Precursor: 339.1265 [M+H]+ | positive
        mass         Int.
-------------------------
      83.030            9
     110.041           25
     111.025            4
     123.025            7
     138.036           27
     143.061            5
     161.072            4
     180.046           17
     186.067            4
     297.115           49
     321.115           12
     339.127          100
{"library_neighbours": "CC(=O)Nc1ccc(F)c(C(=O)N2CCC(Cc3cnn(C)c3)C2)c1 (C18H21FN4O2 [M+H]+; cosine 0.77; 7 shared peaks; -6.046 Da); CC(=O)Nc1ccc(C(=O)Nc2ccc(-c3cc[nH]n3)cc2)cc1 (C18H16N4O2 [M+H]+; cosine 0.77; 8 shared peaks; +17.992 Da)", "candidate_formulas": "C18H15FN4O2 (+3.9 ppm), C13H22O10 (-6.1 ppm), C16H25Cl2FO2 (-6.9 ppm), C17H19FO6 (+7.9 ppm); 72 CHNOPSFCl formulas within 10 ppm", "formula": "C18H15FN4O2", "precursor_ion": "C18H16FN4O2+", "neutral_losses": "C2H2O (ketene) to 297.115", "smiles": "CC(=O)Nc1ccc(F)c(C(=O)Nc2cccc(-c3ncc[nH]3)c2)c1", "instrument": "Bruker timsTOF Pro 2", "collision_energy": "20/40/60 eV combined"}
